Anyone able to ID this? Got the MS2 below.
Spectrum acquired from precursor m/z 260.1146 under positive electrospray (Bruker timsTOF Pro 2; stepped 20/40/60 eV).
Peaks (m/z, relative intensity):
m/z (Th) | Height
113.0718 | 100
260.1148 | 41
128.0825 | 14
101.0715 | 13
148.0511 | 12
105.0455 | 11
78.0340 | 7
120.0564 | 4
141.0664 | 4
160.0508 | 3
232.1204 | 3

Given [M+H]+, one obtains M = 260.1146 - 1.0073 = 259.1073 Da.
A 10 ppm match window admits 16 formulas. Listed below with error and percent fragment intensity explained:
C12H13N5O2 +1.5 ppm, 100%
C9H14FN5O3 -2.9 ppm, 91%
C7H14ClN9 +4.8 ppm, 97%
Note: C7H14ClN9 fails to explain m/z 232.1204, but C12H13N5O2 accounts for it as C11H14N5O+.
Of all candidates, C12H13N5O2 explains the product ions best (+1.5 ppm, RDBE 9).
Annotated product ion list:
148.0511 C7H6N3O+, loss of C5H8N2O
120.0564 C6H6N3+, loss of C6H8N2O2
113.0718 C5H9N2O+, loss of C7H5N3O
101.0715 C4H9N2O+, loss of C8H5N3O
78.0340 C5H4N+, loss of C7H10N4O2
ID: O=C1NCCCN1Cc1nc(-c2ccccn2)no1  FORMULA: C12H13N5O2
